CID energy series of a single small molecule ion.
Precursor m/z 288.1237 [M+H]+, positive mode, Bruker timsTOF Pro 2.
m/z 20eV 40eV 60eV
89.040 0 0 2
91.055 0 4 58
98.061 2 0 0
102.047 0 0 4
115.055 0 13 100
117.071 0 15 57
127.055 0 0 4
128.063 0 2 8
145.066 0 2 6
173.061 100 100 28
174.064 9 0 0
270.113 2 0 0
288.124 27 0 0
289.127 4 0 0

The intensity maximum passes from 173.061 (C11H9O2+) at low energy to 115.055 (C9H7+) at high energy.
{"formula": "C16H17NO4", "smiles": "Cc1c(C(=O)N2CCC(C(=O)O)C2)oc2c(C)cccc12"}
